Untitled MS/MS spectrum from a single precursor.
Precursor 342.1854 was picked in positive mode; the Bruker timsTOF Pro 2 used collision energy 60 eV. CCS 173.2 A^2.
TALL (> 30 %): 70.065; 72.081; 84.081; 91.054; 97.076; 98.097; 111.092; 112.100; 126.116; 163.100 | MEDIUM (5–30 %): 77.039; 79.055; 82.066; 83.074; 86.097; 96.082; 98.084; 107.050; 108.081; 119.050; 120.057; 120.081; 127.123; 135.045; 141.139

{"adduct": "[M+H]+", "fragments": "112.100 C6H12N2+; 111.092 C6H11N2+; 91.054 C7H7+; 72.081 C4H10N+; 70.065 C4H8N+", "formula": "C16H27N3O3S", "rdbe": "5", "groups": "tertiary amine, sulfonamide, benzene ring, piperazine", "smiles": "S(=O)(=O)(c1ccc(OCCN2CCN(C)CC2C)cc1)N(C)C"}
